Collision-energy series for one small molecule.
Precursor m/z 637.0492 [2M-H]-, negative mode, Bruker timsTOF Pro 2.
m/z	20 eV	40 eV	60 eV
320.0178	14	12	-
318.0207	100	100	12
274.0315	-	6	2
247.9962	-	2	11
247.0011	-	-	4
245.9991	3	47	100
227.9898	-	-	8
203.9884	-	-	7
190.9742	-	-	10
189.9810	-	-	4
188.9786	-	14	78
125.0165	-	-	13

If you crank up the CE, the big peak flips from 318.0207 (C12H13ClNO5S-) to 245.9991 (C9H9ClNO3S-).
FRAGMENTS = 318.0207 C12H13ClNO5S-; 245.9991 C9H9ClNO3S-; 188.9786 C7H6ClO2S-; 125.0165 C7H6Cl-
FORMULA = C12H14ClNO5S
SMILES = c1(S(=O)(=O)N2CCC2CO)cc(C(=O)O)cc(Cl)c1C
